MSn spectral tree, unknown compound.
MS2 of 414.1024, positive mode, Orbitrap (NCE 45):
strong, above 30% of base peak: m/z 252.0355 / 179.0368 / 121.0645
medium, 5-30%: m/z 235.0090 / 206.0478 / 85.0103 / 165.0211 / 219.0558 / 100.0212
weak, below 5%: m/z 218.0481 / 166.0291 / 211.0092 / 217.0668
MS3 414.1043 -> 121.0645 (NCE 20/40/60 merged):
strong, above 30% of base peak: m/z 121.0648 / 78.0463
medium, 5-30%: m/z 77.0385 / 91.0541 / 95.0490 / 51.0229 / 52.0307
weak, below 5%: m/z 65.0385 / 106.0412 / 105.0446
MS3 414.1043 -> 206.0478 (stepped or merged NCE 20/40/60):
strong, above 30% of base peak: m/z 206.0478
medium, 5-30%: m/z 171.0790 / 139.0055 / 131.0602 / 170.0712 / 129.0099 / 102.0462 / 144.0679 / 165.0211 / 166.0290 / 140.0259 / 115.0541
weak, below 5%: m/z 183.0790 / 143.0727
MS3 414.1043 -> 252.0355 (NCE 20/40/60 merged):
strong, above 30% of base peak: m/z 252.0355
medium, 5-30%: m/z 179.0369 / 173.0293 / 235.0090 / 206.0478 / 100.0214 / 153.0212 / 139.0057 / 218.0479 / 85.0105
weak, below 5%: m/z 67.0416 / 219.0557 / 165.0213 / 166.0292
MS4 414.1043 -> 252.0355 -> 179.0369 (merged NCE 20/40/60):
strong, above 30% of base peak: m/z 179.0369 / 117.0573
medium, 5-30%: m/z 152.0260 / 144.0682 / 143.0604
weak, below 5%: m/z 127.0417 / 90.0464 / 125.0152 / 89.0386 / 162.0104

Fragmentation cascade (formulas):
C21H21ClN3O2S+ -(C13H12ClN3OS)-> C8H9O+
C21H21ClN3O2S+ -(C11H12O2S)-> C10H9ClN3+
C21H21ClN3O2S+ -(C10H10O2)-> C11H11ClN3S+
ADDUCT	[M+H]+
FORMULA	C21H20ClN3O2S
SMILES	COc1ccc(CCC(=O)Nc2c3c(nn2-c2ccc(Cl)cc2)CSC3)cc1
